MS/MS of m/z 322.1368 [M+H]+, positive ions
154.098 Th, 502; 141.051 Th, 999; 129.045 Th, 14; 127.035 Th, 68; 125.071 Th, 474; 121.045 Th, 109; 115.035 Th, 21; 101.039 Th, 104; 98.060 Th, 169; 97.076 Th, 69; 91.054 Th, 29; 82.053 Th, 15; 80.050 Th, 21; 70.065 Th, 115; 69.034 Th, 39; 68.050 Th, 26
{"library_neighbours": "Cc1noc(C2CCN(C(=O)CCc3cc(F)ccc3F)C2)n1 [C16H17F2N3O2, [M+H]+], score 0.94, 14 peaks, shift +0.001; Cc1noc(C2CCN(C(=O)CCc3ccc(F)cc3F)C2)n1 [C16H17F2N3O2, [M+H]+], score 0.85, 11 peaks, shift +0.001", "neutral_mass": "321.1289", "formula": "C16H17F2N3O2", "precursor_ion": "C16H18F2N3O2+", "fragments": "154.098 C7H12N3O+; 141.051 C8H7F2+; 125.071 C6H9N2O+; 121.045 C8H6F+; 101.039 C8H5+; 98.060 C5H8NO+; 97.076 C5H9N2+; 70.065 C4H8N+", "groups": "amide; benzene ring; pyrrolidine; aryl fluoride", "smiles": "Cc1noc(C2CCN(C(=O)CCc3cccc(F)c3F)C2)n1", "instrument": "Bruker timsTOF Pro 2", "collision_energy": "40 eV", "ccs": "168.9"}
